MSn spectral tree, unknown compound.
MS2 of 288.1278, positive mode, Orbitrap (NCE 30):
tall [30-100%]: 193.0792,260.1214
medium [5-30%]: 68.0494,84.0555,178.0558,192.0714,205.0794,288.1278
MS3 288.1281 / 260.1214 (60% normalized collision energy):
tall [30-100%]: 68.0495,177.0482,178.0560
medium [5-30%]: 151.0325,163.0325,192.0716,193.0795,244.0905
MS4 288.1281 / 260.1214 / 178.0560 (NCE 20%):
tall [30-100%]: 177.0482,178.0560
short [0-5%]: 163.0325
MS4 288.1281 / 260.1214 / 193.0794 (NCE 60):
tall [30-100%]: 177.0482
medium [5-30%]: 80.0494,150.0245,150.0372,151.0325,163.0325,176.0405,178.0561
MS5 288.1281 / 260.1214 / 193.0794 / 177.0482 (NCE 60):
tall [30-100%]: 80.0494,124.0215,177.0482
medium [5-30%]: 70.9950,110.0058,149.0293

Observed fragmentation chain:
C14H18N5S+, minus N2 gives C14H18N3S+, minus C5H8N gives C9H10N2S+
C14H18N5S+, minus N2 gives C14H18N3S+, minus C4H5N gives C10H13N2S+, minus CH4 gives C9H9N2S+
ADDUCT: [M+H]+
FORMULA: C14H17N5S
SMILES: CC(C)c1nc2ccc(NCc3cnnn3C)cc2s1
